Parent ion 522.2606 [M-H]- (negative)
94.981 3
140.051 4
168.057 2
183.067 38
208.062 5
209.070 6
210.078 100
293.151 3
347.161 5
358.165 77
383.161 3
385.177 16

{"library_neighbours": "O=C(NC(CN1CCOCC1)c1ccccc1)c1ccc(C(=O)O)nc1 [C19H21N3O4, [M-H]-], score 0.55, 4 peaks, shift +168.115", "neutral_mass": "523.2696", "candidate_formulas": "C22H42F4NO6P (-1.4 ppm), C21H45Cl2F2N5OS (-2.1 ppm), C22H42FN5O4S2 (+3.2 ppm), C30H33N7O2 (-3.2 ppm); 106 CHNOPSFCl formulas within 5 ppm", "formula": "C30H33N7O2", "precursor_ion": "C30H32N7O2-", "fragments": "385.177 C22H21N6O-; 383.161 C22H19N6O-; 210.078 C11H8N5-; 209.070 C11H7N5-; 208.062 C11H6N5-; 183.067 C10H7N4-; 140.051 C10H6N-", "name": "Discontinued See A191400", "smiles": "C=CC(=O)N1CCCC(n2nc(-c3cccc(C(=O)Nc4ccc(C(C)C)c(C)c4)c3)c3c(N)ncnc32)C1", "instrument": "Orbitrap ID-X", "collision_energy": "NCE 60"}
